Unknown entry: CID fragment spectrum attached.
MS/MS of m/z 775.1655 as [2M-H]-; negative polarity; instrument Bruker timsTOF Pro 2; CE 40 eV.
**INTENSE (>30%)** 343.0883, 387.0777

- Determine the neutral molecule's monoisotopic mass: 388.0860
- Best-matching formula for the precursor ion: C32H41Cl2N4O10S2-
- Which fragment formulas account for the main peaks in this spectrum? 343.0883 C15H20ClN2O3S-
- The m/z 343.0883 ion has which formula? C15H20ClN2O3S-
- So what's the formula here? C16H21ClN2O5S
- Equivalents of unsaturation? 7
- List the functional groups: carboxylic acid, amide, sulfonamide, benzene ring, aryl chloride
- Inferred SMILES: Cc1c(C(=O)O)cc(Cl)cc1S(=O)(=O)N1CCCC(CC(N)=O)CC1
